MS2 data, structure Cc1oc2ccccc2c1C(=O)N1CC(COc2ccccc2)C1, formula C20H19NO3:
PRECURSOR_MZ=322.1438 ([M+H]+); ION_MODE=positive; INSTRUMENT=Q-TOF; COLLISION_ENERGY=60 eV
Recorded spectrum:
  [159.045, 1.00]
  [103.055, 0.77]
  [77.039, 0.56]
  [131.050, 0.23]
  [91.054, 0.10]
  [107.049, 0.05]
  [102.047, 0.05]
  [79.054, 0.04]
  [115.054, 0.03]
  [145.065, 0.02]
Collision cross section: 176.9
